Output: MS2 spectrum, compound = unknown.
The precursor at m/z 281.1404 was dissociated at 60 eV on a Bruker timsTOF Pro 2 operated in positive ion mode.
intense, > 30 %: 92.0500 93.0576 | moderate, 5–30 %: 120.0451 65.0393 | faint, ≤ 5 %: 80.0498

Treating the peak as [M+H]+ leaves a neutral of 281.1404 - 1.0073 = 280.1331 Da.
At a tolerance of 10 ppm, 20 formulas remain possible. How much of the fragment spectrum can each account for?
C13H17FN4O2 -1.5 ppm, 100%
C16H16N4O +2.5 ppm, 100%
C14H21N2O2P -3.4 ppm, 100%
Fragment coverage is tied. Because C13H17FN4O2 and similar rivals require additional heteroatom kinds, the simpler C16H16N4O is chosen (+2.5 ppm; RDBE 11).
Sub-formulas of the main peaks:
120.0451 C7H6NO+, loss of C9H11N3
93.0576 C6H7N+, loss of C10H10N3O
92.0500 C6H6N+, loss of C10H11N3O
80.0498 C5H6N+, loss of C11H11N3O
Each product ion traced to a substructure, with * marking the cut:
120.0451 *C(=O)c1cccnc1C
80.0498 *c1cccnc1
Match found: C16H16N4O / Cc1ncccc1C(=O)N(CCC#N)Cc1cccnc1
